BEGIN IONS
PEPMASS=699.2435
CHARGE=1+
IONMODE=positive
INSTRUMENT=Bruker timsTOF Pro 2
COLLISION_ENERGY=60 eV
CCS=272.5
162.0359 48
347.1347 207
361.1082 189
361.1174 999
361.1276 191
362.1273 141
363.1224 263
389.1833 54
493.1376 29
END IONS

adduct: [2M+Na]+
neutral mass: 338.1267
formula: C19H18N2O4
